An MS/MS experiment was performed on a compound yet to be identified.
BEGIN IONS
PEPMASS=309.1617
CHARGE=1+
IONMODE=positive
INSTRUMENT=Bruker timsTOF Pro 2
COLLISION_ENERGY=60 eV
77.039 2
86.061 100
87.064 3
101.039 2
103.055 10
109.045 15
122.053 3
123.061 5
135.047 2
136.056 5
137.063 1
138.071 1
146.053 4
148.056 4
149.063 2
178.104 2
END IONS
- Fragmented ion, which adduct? [M+H]+
- Top-ranked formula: C16H21FN2O3
- Compound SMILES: C1COCC(C(=O)N2CC(C)OC(c3ccc(F)cc3)C2)N1
